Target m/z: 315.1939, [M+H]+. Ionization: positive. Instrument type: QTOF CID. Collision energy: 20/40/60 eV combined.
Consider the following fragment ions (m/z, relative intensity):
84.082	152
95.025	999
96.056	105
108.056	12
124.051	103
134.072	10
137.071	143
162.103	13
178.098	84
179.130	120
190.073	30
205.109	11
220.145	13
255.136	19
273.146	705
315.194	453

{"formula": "C16H22N6O", "smiles": "CC(C)n1nccc1C(=O)N1CCC(Nc2cccnn2)CC1"}
